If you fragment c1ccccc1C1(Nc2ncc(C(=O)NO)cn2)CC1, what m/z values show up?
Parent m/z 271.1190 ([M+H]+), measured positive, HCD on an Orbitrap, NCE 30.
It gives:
117.0698 [100] "C9H9+"; 155.0564 [25] "C5H7N4O2+"; 271.1199 [25] "C14H15N4O2+"; 115.0541 [24] "C9H7+"; 137.0458 [17] "C5H5N4O+"; 175.0617 [8] "C8H7N4O+"; 168.0769 [8]; 211.1109 [6] "C13H13N3+"; 91.0541 [4] "C7H7+"; 236.0826 [4] "C14H10N3O+"; 104.0493 [4] "C7H6N+"; 151.0741 [4]; 150.0662 [3]; 193.0724 [3] "C8H9N4O2+"; 70.0286 [3]; 109.0508 [3] "C4H5N4+"; 110.0348 [2] "C4H4N3O+"
